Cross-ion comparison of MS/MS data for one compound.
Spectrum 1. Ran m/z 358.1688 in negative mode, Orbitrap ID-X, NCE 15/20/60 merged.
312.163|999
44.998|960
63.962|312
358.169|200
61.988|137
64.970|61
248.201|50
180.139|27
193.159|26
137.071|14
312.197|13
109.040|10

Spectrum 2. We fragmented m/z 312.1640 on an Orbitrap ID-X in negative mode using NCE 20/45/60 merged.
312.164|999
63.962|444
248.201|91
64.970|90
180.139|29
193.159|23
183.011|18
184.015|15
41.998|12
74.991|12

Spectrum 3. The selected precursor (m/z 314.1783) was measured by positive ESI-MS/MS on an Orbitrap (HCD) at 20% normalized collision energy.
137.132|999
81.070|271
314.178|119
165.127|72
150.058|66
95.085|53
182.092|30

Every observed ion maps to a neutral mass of 313.1706 from 358.1688 as [M+HCOO]-, 313.1713 from 312.1640 as [M-H]-, 313.1710 from 314.1783 as [M+H]+.
{"formula": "C16H27NO3S", "fragments": "from the [M+HCOO]- precursor, 312.163 C16H26NO3S-, 248.201 C16H26NO-, 64.970 HO2S-, 63.962 O2S-", "smiles": "O=C(NC1CCS(=O)(=O)CC1)C1CCC2CCCCC2C1"}
